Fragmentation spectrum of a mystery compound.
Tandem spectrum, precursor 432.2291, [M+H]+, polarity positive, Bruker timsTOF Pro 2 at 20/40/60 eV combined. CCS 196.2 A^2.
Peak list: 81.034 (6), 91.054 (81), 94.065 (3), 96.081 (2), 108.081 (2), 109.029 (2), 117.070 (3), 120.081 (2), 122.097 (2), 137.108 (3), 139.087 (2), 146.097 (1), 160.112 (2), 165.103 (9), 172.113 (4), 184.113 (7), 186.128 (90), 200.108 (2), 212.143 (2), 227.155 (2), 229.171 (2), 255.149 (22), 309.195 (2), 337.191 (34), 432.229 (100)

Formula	C26H29N3O3
Smiles	c1cccc(CN2CCCC3CN(C(=O)c4ccc(Cn5ccccc5=O)o4)CCC32)c1
Name	1-{[5-(1-benzyl-decahydro-1,6-naphthyridine-6-carbonyl)furan-2-yl]methyl}-1,2-dihydropyridin-2-one
